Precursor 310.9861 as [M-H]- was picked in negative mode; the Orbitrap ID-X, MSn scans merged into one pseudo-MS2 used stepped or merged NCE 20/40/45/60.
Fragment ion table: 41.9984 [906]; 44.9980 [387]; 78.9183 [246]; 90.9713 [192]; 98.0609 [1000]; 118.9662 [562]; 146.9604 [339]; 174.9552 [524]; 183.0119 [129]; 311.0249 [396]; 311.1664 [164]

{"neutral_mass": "311.9932", "formula": "C12H13BrN2OS", "rdbe": "7", "groups": "amide, aniline nitrogen, benzene ring, aryl bromide", "smiles": "c1(Br)ccccc1NC(=S)NC(=O)C1CCC1"}
